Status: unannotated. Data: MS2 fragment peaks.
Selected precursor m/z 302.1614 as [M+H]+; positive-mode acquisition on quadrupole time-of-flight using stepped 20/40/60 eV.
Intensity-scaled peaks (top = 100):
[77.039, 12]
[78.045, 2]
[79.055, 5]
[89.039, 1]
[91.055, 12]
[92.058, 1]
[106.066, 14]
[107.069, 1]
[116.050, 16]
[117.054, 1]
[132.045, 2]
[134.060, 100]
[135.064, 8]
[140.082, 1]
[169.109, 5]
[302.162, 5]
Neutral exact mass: 301.1539. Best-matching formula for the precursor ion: C15H20N5O2+. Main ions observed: 134.060 C8H8NO+; 116.050 C8H6N+; 106.066 C7H8N+. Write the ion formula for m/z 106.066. C7H8N+. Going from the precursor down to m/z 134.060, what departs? C7H12N4O. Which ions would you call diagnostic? 77.039 = phenyl. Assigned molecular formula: C15H19N5O2. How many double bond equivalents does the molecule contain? 9. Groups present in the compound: amide, aniline nitrogen, benzene ring, piperidine. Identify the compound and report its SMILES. CNc1ccccc1C(=O)N1CCCC(c2nc(=O)[nH][nH]2)C1. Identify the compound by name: 5-{1-[2-(methylamino)benzoyl]piperidin-3-yl}-2,3-dihydro-1H-1,2,4-triazol-3-one.
